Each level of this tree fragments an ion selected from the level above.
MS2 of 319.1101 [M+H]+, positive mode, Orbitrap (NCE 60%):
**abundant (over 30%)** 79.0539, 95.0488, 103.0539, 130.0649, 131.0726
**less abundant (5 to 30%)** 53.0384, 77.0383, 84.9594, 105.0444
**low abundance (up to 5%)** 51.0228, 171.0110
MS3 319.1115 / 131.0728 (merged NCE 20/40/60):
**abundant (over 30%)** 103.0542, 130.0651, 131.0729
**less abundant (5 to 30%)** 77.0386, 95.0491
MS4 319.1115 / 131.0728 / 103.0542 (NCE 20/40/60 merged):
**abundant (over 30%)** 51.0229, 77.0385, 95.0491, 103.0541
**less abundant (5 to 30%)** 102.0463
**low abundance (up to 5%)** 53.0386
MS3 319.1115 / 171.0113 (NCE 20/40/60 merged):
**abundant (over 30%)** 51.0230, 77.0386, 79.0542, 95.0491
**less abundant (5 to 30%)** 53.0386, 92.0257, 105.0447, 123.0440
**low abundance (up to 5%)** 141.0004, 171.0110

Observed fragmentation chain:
C16H19N2O3S+, minus C7H10NO3S gives C9H9N+, minus CH2N gives C8H7+
C16H19N2O3S+, minus C9H12N2 gives C7H7O3S+
Elemental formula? C16H18N2O3S. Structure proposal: c1ccc(OC)c(S(=O)(=O)NC2Cc3ccccc3C2N)c1.
